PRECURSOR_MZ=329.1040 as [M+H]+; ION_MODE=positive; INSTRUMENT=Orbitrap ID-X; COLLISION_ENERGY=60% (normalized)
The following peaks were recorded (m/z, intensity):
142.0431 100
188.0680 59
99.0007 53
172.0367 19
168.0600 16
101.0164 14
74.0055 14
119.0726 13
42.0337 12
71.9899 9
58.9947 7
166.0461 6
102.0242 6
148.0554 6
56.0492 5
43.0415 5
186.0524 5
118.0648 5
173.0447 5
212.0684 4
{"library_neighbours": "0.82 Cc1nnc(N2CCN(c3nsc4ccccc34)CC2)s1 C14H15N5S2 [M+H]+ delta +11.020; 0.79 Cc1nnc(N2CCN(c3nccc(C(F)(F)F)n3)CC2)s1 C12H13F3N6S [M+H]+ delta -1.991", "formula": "C14H15F3N4S", "groups": "aniline nitrogen, benzene ring, piperazine, trifluoromethyl", "name": "1-(5-methyl-1,3,4-thiadiazol-2-yl)-4-[3-(trifluoromethyl)phenyl]piperazine", "smiles": "Cc1nnc(N2CCN(c3cccc(C(F)(F)F)c3)CC2)s1"}
